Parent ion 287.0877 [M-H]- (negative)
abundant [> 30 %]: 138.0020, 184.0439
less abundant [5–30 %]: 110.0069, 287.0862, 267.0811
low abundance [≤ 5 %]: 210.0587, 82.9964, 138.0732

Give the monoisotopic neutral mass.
288.0944
Formula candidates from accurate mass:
C12H17FN2O3S (+2.0 ppm), C11H19ClF2O4 (+3.4 ppm), C15H16N2O2S (+6.0 ppm); 44 CHNOPSFCl formulas within 10 ppm
MolecularFormula:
C12H17FN2O3S
Give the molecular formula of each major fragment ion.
267.0811 C12H15N2O3S-; 210.0587 C10H12NO2S-; 184.0439 C8H10NO2S-; 138.0020 C6H4NOS-; 110.0069 C5H4NS-
Propose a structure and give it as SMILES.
CCOC(=O)c1sc(NC(=O)NCCCF)cc1C
Instrument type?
Bruker timsTOF Pro 2
CE:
20 eV
Collision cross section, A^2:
171.1
